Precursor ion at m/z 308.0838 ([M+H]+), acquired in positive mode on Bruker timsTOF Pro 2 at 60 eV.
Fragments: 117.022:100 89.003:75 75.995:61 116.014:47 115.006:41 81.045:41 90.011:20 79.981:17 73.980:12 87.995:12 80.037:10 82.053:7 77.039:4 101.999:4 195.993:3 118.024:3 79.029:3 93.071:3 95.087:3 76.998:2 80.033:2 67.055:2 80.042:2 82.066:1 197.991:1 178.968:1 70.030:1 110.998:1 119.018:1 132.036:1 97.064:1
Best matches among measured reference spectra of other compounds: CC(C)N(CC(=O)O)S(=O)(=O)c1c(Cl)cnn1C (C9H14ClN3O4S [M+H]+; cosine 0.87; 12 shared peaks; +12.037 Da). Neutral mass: 307.0757. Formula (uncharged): C11H18ClN3O3S. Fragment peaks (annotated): 117.022 C4H6ClN2+, 115.006 C4H4ClN2+, 81.045 C4H5N2+, 80.037 C4H4N2+, 79.981 H2NO2S+. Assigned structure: Cn1ncc(Cl)c1S(=O)(=O)NCC1(O)CCCCC1.
